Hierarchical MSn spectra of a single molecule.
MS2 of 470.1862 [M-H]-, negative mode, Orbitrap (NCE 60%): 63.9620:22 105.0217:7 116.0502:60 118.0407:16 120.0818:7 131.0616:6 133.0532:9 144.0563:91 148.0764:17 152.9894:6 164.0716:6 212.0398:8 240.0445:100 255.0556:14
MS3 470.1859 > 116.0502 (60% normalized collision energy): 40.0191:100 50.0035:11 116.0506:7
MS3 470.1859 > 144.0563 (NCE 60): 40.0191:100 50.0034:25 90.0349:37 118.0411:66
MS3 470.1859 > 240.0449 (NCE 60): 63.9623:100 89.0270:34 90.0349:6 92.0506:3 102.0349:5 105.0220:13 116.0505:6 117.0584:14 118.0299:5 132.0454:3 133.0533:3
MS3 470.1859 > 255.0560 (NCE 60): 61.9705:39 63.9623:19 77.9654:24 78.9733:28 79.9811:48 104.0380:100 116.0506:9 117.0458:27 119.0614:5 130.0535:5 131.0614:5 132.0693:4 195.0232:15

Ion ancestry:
C23H28N5O4S- -(C15H22N4O4S)-> C8H6N-
C23H28N5O4S- -(C14H18N2O)-> C9H10N3O3S-
C23H28N5O4S- -(C14H17NO)-> C9H11N4O3S-
{"formula": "C23H29N5O4S", "smiles": "CCc1ccccc1NC(=O)C1CCCCN1S(=O)(=O)c1ccc2c(c1)nnn2CCOC"}
